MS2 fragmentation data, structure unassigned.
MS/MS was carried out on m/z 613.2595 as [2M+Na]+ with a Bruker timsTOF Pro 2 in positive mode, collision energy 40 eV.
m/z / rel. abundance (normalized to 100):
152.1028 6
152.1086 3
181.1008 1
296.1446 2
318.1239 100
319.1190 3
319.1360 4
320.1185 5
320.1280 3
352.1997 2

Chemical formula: C14H21N3O2S
Which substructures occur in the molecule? urea; pyrrolidine; thiazole
Suggested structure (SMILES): CCOCC1CCN(C(=O)Nc2nc(C3CC3)cs2)C1
Common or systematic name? N-(4-cyclopropyl-1,3-thiazol-2-yl)-3-(ethoxymethyl)pyrrolidine-1-carboxamide
